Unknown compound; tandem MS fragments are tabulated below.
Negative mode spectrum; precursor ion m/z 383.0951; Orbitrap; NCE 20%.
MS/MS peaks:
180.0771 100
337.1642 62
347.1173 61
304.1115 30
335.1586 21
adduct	[M+Cl]-
neutral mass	348.1256
precursor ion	C16H20ClN4O3S-
fragments	347.1173 C16H19N4O3S-; 180.0771 C8H10N3O2-
neutral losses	ClH (hydrogen chloride) to 347.1173
formula	C16H20N4O3S
rdbe	9
groups	urea, thiophene, pyrimidine
smiles	n1(C2CC2)cc(CNC(=O)NC(C)Cc2ccsc2)c(=O)[nH]c1=O
